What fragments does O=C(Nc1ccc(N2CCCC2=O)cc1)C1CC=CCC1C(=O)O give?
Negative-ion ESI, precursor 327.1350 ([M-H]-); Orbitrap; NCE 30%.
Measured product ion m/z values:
mass	151.0392	175.0869	283.1443	327.1340	309.1236	107.0497	133.0289	281.1283	201.0666
Int.	100	54	52	22	15	13	5	4	2
ann	C8H7O3-	C10H11N2O-	C17H19N2O2-	C18H19N2O4-	C18H17N2O3-	C7H7O-	C8H5O2-	C17H17N2O2-	C11H9N2O2-
